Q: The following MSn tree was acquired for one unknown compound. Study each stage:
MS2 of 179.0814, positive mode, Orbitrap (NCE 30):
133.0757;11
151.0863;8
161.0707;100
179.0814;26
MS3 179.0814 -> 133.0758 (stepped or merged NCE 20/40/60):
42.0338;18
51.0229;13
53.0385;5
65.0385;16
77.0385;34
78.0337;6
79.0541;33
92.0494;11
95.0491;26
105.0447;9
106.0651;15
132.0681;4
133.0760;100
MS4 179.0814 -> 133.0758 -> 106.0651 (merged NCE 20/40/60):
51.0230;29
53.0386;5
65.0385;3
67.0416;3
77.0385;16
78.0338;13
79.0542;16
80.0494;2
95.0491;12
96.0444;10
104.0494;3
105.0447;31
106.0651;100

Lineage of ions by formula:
C9H11N2O2+ -(CH2O2)-> C8H9N2+ -(CHN)-> C7H8N+
{"adduct": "[M+H]+", "formula": "C9H10N2O2", "smiles": "Nc1ncc2c(c1C(=O)O)CCC2"}
